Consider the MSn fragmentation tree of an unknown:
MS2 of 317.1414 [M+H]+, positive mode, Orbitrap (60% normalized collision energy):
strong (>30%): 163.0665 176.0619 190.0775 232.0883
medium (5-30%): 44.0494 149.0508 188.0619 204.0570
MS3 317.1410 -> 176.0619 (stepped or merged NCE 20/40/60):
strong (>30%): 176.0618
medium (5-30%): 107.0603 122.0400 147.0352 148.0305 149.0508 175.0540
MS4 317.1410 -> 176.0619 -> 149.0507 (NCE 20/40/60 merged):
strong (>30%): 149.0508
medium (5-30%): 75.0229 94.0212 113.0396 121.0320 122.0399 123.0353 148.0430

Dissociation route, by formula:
C16H18FN4O2+ -(C7H11NO2)-> C9H7FN3+ -(CHN)-> C8H6FN2+
Question: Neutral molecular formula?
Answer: C16H17FN4O2
Question: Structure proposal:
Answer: O=C(NC1CC1)C1CN(c2ncnc3ccc(F)cc23)CCO1
